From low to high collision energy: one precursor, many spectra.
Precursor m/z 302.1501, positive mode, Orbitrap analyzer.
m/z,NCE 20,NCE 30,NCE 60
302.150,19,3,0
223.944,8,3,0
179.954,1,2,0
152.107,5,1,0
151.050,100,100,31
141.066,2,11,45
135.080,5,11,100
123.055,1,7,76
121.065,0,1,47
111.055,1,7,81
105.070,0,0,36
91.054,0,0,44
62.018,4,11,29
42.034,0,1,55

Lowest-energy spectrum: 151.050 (C7H7N2O2+) on top. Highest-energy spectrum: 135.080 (C9H11O+) on top.
ADDUCT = [M+H]+
FRAGMENTS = 151.050 C7H7N2O2+; 135.080 C9H11O+; 123.055 C6H7N2O+; 121.065 C8H9O+; 111.055 C5H7N2O+; 105.070 C8H9+; 91.054 C7H7+; 42.034 C2H4N+
FORMULA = C16H19N3O3
SMILES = COc1ccc(CCNC(=O)Cn2cncc(C)c2=O)cc1
